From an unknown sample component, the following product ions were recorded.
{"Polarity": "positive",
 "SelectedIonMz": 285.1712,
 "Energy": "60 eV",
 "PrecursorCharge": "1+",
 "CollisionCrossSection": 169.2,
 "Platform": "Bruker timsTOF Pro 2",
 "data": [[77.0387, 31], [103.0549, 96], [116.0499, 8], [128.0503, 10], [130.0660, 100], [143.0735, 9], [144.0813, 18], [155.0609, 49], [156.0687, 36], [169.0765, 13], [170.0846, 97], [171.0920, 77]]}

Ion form [M+H]+; neutral M computed as 285.1712 - 1.0073 = 284.1639.
Accurate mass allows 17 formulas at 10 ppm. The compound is C16H20N4O (+0.7 ppm, 9 rings plus double bonds).
Product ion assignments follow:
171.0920 C11H11N2+, loss of C5H10N2O
170.0846 C11H10N2+, loss of C5H11N2O
156.0687 C10H8N2+, loss of C6H13N2O
155.0609 C10H7N2+, loss of C6H14N2O
77.0387 C6H5+, loss of C10H16N4O; phenyl
Fragment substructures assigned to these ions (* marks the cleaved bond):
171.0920 *C(c1ccccc1)c1nccn1C
170.0846 *C(c1ccccc1)c1nccn1C
156.0687 *C(c1ccccc1)c1nccn1*
155.0609 *C(c1ccccc1)c1nccn1*
Everything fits Cn1ccnc1C(NC(=O)NCC1CC1)c1ccccc1, a C16H20N4O molecule.
